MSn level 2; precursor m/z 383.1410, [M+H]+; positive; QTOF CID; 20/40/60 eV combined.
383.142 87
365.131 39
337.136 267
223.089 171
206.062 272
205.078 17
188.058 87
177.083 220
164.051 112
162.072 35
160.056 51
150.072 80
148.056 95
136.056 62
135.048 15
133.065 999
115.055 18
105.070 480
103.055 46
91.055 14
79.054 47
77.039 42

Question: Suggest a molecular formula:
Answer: C21H19FN2O4
Question: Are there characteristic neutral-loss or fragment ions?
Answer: 77.039 = phenyl
Question: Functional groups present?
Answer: carboxylic acid; amide; benzene ring; indole; aryl fluoride
Question: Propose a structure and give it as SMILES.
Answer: O=C(O)C(Cc1c[nH]c2cc(F)ccc12)NC(=O)C1CCOc2ccccc21
